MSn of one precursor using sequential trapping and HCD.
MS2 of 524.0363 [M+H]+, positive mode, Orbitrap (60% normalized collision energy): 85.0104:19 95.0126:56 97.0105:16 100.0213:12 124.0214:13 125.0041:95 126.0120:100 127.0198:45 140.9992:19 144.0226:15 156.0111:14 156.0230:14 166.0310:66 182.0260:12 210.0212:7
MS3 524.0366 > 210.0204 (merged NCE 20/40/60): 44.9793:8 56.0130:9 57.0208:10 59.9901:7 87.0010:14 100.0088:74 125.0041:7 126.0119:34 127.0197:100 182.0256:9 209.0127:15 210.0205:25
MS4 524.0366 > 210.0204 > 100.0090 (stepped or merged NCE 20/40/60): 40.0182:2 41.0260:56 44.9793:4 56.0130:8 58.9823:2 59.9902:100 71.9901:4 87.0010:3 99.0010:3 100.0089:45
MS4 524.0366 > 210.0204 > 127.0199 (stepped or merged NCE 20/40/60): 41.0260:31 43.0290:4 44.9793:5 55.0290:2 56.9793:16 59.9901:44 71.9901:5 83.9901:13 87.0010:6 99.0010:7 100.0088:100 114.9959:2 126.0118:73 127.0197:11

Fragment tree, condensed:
C19H18N5O7S3+ -(C12H12NO5S2)-> C7H6N4O2S+ -(C4H2N2O2)-> C3H4N2S+
C19H18N5O7S3+ -(C12H12NO5S2)-> C7H6N4O2S+ -(C3HNO2)-> C4H5N3S+
Formula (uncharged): C19H17N5O7S3. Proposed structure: CON=C(C(=O)NC1C(=O)N2C(C(=O)O)=C(CSC(=O)c3ccco3)CSC12)c1csc(N)n1. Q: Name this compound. Ceftiofur.
